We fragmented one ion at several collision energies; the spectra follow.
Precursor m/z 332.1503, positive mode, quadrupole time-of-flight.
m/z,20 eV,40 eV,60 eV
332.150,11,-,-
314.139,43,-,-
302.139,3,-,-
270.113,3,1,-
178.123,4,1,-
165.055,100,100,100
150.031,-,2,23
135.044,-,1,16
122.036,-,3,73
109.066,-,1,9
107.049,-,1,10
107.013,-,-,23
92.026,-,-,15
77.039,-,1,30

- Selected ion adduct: [M+H]+
- Write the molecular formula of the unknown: C18H21NO5
- Report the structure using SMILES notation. CCOc1ccc(NC(=O)c2ccc(OC)cc2OC)cc1CO
